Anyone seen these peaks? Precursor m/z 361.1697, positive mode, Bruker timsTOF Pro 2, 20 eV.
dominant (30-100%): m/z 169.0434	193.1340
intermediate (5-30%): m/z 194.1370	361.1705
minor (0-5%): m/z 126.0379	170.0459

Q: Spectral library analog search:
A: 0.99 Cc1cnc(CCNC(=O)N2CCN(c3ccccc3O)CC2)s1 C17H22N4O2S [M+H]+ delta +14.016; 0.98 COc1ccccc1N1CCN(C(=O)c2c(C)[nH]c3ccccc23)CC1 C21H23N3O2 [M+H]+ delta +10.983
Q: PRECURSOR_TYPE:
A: [M+H]+
Q: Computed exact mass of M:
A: 360.1620
Q: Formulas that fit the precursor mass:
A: C14H27ClF2N2O4 (-0.9 ppm), C18H24N4O2S (+1.2 ppm), C10H29ClN8S2 (-5.8 ppm); 74 CHNOPSFCl formulas within 10 ppm
Q: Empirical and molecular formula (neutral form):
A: C18H24N4O2S
Q: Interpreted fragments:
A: 193.1340 C11H17N2O+, 169.0434 C7H9N2OS+
Q: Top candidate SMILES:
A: COc1ccccc1N1CCN(C(=O)NCCc2ncc(C)s2)CC1
